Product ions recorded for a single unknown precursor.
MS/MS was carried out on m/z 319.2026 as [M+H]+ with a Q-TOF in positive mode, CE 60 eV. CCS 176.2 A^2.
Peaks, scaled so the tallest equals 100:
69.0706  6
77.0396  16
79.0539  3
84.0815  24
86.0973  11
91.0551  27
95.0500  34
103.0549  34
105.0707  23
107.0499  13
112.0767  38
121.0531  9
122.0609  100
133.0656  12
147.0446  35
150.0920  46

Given [M+H]+, one obtains M = 319.2026 - 1.0073 = 318.1953 Da.
Within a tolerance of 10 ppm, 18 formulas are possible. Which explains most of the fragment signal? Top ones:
C11H26N8OS +0.9 ppm, 77%
C18H26N2O3 +3.1 ppm, 96%
C12H27N6O2P +6.3 ppm, 81%
Highest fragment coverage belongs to C18H26N2O3, which deviates by +3.1 ppm and has RDBE 7.
What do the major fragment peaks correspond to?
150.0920 C9H12NO+, loss of C9H15NO2
147.0446 C9H7O2+, loss of C9H20N2O
112.0767 C6H10NO+, loss of C12H17NO2
103.0549 C8H7+, loss of C10H20N2O3
95.0500 C6H7O+, loss of C12H20N2O2
The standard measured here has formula C18H26N2O3 and structure CCOc1ccccc1C(CC(=O)N1CCCCC1)NC(C)=O.
Record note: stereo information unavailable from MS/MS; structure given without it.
